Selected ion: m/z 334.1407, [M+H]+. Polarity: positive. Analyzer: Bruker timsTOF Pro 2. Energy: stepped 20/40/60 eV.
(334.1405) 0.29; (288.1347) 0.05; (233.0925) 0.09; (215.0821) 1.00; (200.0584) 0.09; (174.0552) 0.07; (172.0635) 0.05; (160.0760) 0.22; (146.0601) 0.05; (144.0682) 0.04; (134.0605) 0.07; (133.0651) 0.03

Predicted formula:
C16H19N3O5
Annotated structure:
COc1cccc(-c2nc(C(=O)NCC(C)(O)C(=O)O)c(C)[nH]2)c1
Structure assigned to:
2-hydroxy-3-{[2-(3-methoxyphenyl)-5-methyl-1H-imidazol-4-yl]formamido}-2-methylpropanoic acid
